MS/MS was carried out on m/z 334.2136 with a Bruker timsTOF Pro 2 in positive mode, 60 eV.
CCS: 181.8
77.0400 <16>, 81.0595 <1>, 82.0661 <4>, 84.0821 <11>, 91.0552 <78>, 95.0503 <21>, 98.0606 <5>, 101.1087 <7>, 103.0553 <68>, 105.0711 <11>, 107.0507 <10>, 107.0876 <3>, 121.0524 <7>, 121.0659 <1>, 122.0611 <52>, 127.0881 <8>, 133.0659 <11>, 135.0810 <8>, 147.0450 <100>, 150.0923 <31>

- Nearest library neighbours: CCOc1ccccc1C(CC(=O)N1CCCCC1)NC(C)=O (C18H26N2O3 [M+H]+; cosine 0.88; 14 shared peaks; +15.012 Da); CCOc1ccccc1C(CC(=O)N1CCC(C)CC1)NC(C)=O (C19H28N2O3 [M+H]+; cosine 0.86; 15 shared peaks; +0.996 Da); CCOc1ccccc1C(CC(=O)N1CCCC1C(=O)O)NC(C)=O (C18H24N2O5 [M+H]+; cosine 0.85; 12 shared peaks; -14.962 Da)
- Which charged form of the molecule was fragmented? [M+H]+
- Which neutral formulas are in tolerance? C17H32ClNO3 (-2.2 ppm), C18H27N3O3 (+3.2 ppm), C13H28ClN7O (+5.8 ppm), C11H24FN9O2 (+7.9 ppm); 18 CHNOPSFCl formulas within 10 ppm
- Empirical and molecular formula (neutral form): C18H27N3O3
- Any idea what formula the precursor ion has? C18H28N3O3+
- Characteristic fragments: 91.0552 = benzyl/tropylium, 77.0400 = phenyl
- Connectivity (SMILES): c1ccc(C(CC(=O)N2CCC(CN)C2)NC(C)=O)c(OCC)c1
- Which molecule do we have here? N-{3-[3-(aminomethyl)pyrrolidin-1-yl]-1-(2-ethoxyphenyl)-3-oxopropyl}acetamide
